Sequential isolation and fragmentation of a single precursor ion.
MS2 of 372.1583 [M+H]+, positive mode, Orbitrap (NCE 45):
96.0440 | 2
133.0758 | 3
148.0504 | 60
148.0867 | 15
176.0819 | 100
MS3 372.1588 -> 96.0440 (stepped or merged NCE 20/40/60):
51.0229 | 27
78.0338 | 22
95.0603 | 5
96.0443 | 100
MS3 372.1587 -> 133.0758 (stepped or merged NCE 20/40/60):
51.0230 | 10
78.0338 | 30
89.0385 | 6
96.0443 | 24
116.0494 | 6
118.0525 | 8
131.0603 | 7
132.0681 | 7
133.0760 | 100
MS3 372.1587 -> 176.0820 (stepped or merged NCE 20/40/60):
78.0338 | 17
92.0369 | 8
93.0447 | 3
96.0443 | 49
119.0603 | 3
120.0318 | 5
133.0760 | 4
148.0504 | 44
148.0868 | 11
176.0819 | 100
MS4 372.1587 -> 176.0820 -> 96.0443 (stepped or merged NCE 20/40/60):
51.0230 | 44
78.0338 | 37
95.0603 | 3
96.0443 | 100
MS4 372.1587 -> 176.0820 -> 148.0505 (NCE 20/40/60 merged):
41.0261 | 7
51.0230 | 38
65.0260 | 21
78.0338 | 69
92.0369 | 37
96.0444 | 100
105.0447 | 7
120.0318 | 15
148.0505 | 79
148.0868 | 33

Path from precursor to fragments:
C19H23ClN5O+ -(C11H14ClN3O)-> C8H9N2+
C19H23ClN5O+ -(C10H13ClN2)-> C9H10N3O+ -(C2H4)-> C7H6N3O+
What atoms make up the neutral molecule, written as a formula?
C19H22ClN5O
Annotation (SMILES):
O=c1n(CCCN2CCN(c3cccc(Cl)c3)CC2)nc2ccccn12
Give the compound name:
trazodone
